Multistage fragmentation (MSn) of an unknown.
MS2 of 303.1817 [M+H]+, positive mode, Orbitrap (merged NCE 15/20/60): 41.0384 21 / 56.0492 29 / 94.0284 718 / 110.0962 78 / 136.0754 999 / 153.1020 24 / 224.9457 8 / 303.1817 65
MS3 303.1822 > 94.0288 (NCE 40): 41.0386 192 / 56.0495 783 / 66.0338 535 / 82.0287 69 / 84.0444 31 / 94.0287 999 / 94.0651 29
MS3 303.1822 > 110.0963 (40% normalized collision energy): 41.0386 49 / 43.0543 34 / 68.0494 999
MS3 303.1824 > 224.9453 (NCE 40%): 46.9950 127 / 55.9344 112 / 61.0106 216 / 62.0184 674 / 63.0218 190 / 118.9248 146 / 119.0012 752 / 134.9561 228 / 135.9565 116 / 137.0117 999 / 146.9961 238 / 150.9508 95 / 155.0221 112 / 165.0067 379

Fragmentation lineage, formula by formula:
C16H23N4O2+ -(C11H19N3O)-> C5H4NO+
C16H23N4O2+ -(C9H11N3O2)-> C7H12N+
formula: C16H22N4O2
smiles: Cc1nc(C2(NC(=O)c3cccn3C(C)C)CCCC2)no1
